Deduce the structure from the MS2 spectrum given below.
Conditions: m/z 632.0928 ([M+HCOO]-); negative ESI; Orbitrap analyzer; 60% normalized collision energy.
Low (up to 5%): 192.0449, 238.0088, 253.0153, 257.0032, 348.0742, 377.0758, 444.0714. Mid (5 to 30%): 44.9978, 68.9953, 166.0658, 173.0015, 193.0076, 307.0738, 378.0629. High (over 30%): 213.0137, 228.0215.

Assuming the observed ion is [M+HCOO]-, M is 632.0928 - 44.9982 = 587.0946 Da.
Formula: C28H16ClF6N5O, -0.3 ppm, RDBE 20 (one of 419 candidates at 5 ppm).
How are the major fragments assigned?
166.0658 C12H8N-, loss of C17H9ClF6N4O3
68.9953 CF3-, loss of C28H17ClF3N5O3
The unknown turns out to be Tradipitant; its formula is C28H16ClF6N5O and its SMILES is c1cnccc1-c1c(-c2ncccc2C(=O)c2ccccc2Cl)nnn1Cc1cc(C(F)(F)F)cc(C(F)(F)F)c1.
